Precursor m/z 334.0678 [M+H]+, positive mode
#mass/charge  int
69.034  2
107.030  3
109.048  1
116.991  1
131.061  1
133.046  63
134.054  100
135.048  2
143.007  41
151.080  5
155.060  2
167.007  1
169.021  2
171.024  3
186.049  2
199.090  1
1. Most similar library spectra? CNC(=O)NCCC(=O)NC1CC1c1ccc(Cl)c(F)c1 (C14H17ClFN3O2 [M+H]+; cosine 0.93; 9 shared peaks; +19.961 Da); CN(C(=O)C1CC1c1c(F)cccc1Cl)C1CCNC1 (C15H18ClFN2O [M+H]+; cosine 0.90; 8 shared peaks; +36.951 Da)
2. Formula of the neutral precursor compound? C14H17ClFNO3S
3. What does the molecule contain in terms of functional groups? amide; sulfone; benzene ring; aryl fluoride; aryl chloride
4. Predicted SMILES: CC(CS(C)(=O)=O)C(=O)NC1CC1c1ccc(Cl)c(F)c1
5. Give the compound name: N-[(1R,2S)-2-(4-chloro-3-fluorophenyl)cyclopropyl]-3-methanesulfonyl-2-methylpropanamide
6. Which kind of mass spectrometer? Bruker timsTOF Pro 2
7. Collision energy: 60 eV
8. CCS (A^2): 180.9
